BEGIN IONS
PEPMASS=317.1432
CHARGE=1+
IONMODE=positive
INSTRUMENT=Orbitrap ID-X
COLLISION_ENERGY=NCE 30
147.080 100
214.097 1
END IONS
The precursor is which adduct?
[M+H]+
Molecule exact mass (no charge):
316.1358
Proposed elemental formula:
C16H20N4OS
Q: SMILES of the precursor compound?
CCCc1ccc(C(=O)N2CCN(c3cnsn3)CC2)cc1
